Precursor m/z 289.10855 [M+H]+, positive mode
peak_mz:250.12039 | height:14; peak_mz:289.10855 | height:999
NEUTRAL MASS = 288.1011
CANDIDATE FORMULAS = C17H12N4O (+0.6 ppm), C14H21FOS2 (-1.8 ppm), C11H19F3O3S (+2.0 ppm); 19 CHNOPSFCl formulas within 5 ppm
FORMULA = C17H12N4O
INSTRUMENT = Orbitrap ID-X
COLLISION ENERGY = 20% (normalized)
